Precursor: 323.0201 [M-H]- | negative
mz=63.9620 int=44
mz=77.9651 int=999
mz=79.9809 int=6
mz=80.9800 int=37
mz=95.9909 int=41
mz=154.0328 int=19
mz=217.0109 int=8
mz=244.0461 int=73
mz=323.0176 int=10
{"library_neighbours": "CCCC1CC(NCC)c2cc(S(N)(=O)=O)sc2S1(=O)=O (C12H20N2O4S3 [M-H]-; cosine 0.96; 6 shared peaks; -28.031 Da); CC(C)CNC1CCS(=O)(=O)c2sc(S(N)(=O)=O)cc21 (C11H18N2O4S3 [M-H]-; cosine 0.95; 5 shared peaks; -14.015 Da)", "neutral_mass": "324.0272", "formula": "C10H16N2O4S3", "groups": "sulfone, secondary amine, sulfonamide, thiophene", "name": "dorzolamide", "smiles": "CCNC1CC(C)S(=O)(=O)c2sc(S(N)(=O)=O)cc21", "instrument": "Orbitrap ID-X", "collision_energy": "45% (normalized)"}
